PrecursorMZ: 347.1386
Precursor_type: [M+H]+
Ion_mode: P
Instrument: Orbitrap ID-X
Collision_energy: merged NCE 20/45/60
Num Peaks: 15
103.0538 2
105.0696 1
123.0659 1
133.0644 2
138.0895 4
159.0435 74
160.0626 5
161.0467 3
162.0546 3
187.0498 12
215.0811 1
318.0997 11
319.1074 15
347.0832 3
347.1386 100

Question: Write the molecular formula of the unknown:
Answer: C21H18N2O3
Question: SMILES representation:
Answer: CCOc1ccc(NC(=O)c2oc3ccccc3c2C)c2cccnc12
